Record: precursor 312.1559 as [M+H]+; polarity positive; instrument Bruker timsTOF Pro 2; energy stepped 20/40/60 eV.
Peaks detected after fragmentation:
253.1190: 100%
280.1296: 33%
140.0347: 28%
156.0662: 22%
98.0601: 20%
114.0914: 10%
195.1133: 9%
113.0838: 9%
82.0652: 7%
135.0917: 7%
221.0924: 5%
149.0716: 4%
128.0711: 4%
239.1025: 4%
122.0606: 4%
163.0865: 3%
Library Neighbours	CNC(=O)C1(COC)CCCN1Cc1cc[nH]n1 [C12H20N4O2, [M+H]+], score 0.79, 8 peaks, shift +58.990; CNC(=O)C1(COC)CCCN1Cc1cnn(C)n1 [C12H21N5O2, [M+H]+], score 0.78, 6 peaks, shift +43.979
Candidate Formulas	C14H21N3O5 (+1.6 ppm), C17H26ClNS (+3.8 ppm), C13H24F2NO3P (+7.8 ppm), C11H25N3O5S (-9.2 ppm); 27 CHNOPSFCl formulas within 10 ppm
Formula	C14H21N3O5
Fragments	280.1296 C13H18N3O4+; 253.1190 C12H17N2O4+; 140.0347 C6H6NO3+
Smiles	O(C)Cc1cc(C(=O)N2CCCC2(COC)C(=O)NC)no1
Name	2-(methoxymethyl)-1-[5-(methoxymethyl)-1,2-oxazole-3-carbonyl]-N-methylpyrrolidine-2-carboxamide
